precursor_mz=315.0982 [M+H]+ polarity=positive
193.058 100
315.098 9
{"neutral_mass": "314.0901", "formula": "C14H16F2N2O2S", "fragments": "193.058 C10H7F2N2+", "groups": "sulfone; benzene ring; pyrazole; aryl fluoride", "smiles": "CC(C)CS(=O)(=O)Cc1ccn(-c2ccc(F)cc2F)n1", "name": "1-(2,4-difluorophenyl)-3-[(2-methylpropanesulfonyl)methyl]-1H-pyrazole", "instrument": "Bruker timsTOF Pro 2", "collision_energy": "20 eV", "ccs": "168.9"}
